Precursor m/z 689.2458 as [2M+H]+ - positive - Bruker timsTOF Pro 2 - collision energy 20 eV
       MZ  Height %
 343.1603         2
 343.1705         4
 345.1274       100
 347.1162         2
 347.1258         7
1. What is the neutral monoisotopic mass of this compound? 344.1195
2. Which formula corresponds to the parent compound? C18H20N2O3S
